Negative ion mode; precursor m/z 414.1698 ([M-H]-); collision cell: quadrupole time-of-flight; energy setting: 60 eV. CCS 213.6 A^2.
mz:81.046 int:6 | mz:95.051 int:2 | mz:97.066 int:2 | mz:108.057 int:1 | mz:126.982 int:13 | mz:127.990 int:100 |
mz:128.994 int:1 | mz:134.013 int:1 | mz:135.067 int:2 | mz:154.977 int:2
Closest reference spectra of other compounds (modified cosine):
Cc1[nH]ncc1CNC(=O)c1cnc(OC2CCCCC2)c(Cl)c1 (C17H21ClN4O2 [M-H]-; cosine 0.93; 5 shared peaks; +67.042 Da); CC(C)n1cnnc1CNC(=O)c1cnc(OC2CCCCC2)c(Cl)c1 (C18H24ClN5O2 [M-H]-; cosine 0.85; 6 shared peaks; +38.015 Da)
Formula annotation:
C21H26ClN5O2
Looking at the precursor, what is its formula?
C21H25ClN5O2-
Exercise: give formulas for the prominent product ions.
127.990 C5H3ClNO-
Proposed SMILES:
O=C(NCc1nnc(C2CC2)n1C1CC1)c1cnc(OC2CCCCC2)c(Cl)c1
Name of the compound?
5-chloro-6-(cyclohexyloxy)-N-[(4,5-dicyclopropyl-4H-1,2,4-triazol-3-yl)methyl]pyridine-3-carboxamide
